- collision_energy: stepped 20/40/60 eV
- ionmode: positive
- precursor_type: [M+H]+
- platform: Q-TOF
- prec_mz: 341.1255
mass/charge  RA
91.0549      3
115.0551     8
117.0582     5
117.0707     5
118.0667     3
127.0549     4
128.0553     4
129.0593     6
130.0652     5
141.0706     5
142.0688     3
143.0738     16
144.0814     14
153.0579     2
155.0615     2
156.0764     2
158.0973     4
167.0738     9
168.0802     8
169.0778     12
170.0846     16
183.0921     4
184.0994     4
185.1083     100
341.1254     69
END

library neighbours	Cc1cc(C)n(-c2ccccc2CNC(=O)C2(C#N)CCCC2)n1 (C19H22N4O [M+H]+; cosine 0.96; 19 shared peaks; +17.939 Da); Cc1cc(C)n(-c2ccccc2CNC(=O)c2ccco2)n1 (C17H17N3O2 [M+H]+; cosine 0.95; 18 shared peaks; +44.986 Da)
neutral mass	340.1172
formula	C17H16N4O4
fragments	185.1083 C12H13N2+, 170.0846 C11H10N2+, 169.0778 C11H9N2+
smiles	Cc1cc(C)n(-c2ccccc2CNC(=O)c2ccc([N+](=O)[O-])o2)n1
